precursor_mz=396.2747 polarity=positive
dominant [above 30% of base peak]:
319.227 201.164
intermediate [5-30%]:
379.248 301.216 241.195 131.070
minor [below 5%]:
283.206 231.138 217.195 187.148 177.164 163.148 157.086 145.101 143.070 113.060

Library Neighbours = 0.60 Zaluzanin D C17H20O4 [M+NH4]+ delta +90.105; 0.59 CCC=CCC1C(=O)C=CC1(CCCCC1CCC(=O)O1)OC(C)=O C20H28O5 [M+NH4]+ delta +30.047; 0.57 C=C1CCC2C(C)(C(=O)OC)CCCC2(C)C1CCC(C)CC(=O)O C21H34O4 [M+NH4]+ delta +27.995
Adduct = [M+NH4]+
Candidate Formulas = C22H34O5 (+0.7 ppm), C15H34N6O3S (-1.2 ppm), C19H35FO6 (-2.4 ppm), C15H32ClFN8 (-3.6 ppm), C10H29F3N10O2 (-4.8 ppm); 17 CHNOPSFCl formulas within 5 ppm
Formula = C22H34O5
Fragments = 319.227 C20H31O3+; 301.216 C20H29O2+; 201.164 C15H21+
Class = Prenol lipids / Diterpenoids
Name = 17-Acetoxygrindelic acid
Smiles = CC(=O)OCC1=CCC2C(C)(C)CCCC2(C)C12CCC(C)(CC(=O)O)O2
Main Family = Asteraceae
Instrument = Orbitrap ID-X
Collision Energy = 15% (normalized)
